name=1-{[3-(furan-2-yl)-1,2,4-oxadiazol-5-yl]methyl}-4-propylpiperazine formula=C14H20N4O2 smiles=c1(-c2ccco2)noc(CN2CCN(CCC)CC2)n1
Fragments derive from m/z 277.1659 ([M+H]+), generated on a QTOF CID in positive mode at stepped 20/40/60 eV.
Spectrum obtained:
{"peak_list": {"70.0652": [16, "C4H8N+"], "97.0762": [3, "C5H9N2+"], "98.0842": [8, "C5H10N2+"], "98.0969": [29, "C6H12N+"], "112.0999": [2, "C6H12N2+"], "141.1391": [100, "C8H17N2+"], "277.1665": [11, "C14H21N4O2+"]}}
CCS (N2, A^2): 159.8
